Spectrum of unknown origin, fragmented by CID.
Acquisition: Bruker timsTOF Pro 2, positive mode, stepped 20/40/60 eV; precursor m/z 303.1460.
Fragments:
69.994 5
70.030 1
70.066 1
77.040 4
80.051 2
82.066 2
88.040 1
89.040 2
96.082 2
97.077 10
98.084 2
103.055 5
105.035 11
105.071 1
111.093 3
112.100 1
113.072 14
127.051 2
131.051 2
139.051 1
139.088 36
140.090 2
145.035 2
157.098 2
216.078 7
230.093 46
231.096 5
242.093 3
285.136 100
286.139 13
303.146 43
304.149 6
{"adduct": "[M+H]+", "formula": "C15H18N4O3", "rdbe": "9", "groups": "amide; alcohol; tertiary amine; benzene ring; piperazine", "smiles": "CN1CCN(C(=O)c2nnc(-c3ccccc3)o2)CC1CO", "name": "[1-methyl-4-(5-phenyl-1,3,4-oxadiazole-2-carbonyl)piperazin-2-yl]methanol"}
